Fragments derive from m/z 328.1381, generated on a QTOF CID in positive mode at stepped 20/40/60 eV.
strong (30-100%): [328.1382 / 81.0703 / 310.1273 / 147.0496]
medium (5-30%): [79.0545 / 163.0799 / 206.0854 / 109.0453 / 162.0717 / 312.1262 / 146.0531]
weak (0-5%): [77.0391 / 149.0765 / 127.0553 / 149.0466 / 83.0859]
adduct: [M+H]+
neutral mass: 327.1304
formula: C16H22FNO3S
fragments: 310.1273 C16H21FNO2S+, 206.0854 C8H16NO3S+, 162.0717 C10H9FN+, 147.0496 C6H11O2S+, 146.0531 C10H7F+, 109.0453 C7H6F+, 81.0703 C6H9+, 79.0545 C6H7+
smiles: OC1CC(c2ccc(F)cc2)N(CC2CCS(=O)(=O)CC2)C1
